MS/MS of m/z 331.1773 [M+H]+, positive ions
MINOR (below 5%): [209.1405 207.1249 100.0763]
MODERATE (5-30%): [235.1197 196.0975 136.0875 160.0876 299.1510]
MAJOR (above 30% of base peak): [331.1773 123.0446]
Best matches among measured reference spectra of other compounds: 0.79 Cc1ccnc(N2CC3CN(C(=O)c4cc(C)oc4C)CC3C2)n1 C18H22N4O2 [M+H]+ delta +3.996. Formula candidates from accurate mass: C14H23FN4O4 (-0.9 ppm), C17H22N4O3 (+2.5 ppm), C9H26N6O5S (+4.5 ppm), C12H28FN2O5P (-5.9 ppm), C12H22F4N4O2 (+6.5 ppm); 39 CHNOPSFCl formulas within 10 ppm. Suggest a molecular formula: C17H22N4O3. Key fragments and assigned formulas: 235.1197 C11H15N4O2+; 196.0975 C10H14NO3+; 123.0446 C7H7O2+. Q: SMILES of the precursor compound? CCc1occc1C(=O)N1CC(OC)CC1c1nc(C2CC2)n[nH]1. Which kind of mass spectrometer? Bruker timsTOF Pro 2. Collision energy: 20 eV. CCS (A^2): 179.6.
